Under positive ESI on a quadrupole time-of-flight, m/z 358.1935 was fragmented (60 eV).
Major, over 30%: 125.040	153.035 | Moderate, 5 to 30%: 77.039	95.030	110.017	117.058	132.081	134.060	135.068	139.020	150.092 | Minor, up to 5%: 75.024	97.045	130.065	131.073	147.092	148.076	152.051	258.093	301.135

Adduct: [M+H]+
Neutral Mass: 357.1853
Candidate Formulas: C11H26F2N7O2P (+2.4 ppm), C19H29ClFNO2 (-2.4 ppm), C20H24FN3O2 (+2.7 ppm), C13H21F2N9O (+7.0 ppm); 46 CHNOPSFCl formulas within 10 ppm
Formula: C20H24FN3O2
Fragments: 153.035 C8H6FO2+; 139.020 C7H4FO2+; 135.068 C8H9NO+; 134.060 C8H8NO+; 132.081 C9H10N+; 125.040 C7H6FO+; 97.045 C6H6F+; 95.030 C6H4F+
Groups: amide; methoxy; tertiary amine; aniline nitrogen; benzene ring; piperazine; aryl fluoride
Smiles: c1(N2CCN(C)CC2)cc(C)cc(NC(=O)c2cccc(OC)c2F)c1
Name: 2-fluoro-3-methoxy-N-[3-methyl-5-(4-methylpiperazin-1-yl)phenyl]benzamide
